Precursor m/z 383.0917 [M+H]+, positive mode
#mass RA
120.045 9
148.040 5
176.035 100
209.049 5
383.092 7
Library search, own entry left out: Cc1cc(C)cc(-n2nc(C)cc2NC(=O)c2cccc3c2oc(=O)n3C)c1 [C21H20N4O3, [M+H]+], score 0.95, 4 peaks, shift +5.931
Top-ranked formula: C19H15ClN4O3
Write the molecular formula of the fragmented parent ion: C19H16ClN4O3+
Major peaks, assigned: 176.035 C9H6NO3+, 148.040 C8H6NO2+, 120.045 C7H6NO+
What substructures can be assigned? amide, benzene ring, pyrazole, aryl chloride
SMILES: Cc1cc(NC(=O)c2cccc3c2oc(=O)n3C)n(-c2ccc(Cl)cc2)n1
MS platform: Bruker timsTOF Pro 2
Which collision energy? 40 eV
Collision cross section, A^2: 184.5
